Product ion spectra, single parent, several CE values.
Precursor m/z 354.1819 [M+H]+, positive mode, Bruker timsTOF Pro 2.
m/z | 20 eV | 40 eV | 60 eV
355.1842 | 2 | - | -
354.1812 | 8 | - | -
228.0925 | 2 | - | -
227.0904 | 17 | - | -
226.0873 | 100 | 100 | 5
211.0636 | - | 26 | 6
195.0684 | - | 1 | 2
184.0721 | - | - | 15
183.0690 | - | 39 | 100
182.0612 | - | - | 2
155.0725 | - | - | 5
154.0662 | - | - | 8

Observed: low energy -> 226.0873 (C14H12NO2+) base peak; high energy -> 183.0690 (C12H9NO+) base peak.
1. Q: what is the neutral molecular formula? C20H23N3O3
2. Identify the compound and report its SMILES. c1cccc(C(=O)N2CCNC(=O)CC2C)c1Nc1ccc(OC)cc1
